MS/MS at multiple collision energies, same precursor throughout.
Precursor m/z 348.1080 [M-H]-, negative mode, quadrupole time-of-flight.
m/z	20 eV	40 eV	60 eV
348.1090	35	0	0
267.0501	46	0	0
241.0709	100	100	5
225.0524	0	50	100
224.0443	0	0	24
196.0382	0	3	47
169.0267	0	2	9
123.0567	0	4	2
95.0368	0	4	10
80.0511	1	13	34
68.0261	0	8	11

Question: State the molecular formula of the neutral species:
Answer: C16H14F3N5O
Question: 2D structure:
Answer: [nH]1cnnc1C(NC(=O)c1cc[nH]c1C)c1cccc(C(F)(F)F)c1
